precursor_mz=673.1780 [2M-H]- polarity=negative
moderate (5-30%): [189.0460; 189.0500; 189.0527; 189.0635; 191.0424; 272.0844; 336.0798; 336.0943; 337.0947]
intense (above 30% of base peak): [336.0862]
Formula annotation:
C15H19N3O2S2
Annotation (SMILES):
Cc1ccccc1-c1cnc(NC(=O)NC(C)CS(C)=O)s1
Which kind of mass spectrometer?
Bruker timsTOF Pro 2
Which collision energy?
20/40/60 eV combined
Collision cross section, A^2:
270.1
